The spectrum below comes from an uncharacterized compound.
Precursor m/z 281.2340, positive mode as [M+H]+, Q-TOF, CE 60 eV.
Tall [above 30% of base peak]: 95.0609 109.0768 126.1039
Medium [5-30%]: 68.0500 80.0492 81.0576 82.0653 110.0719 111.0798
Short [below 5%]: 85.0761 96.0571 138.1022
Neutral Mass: 280.2263
Fragments: 126.1039 C6H12N3+, 111.0798 C7H11O+, 110.0719 C5H8N3+, 109.0768 C6H9N2+, 95.0609 C5H7N2+, 82.0653 C5H8N+, 80.0492 C5H6N+, 68.0500 C4H6N+
Formula: C15H28N4O
Rdbe: 4
Groups: amide, tertiary amine, pyrazole
Smiles: CCN(CC(=O)Nc1c(C)nn(C)c1C)C(C)C(C)C
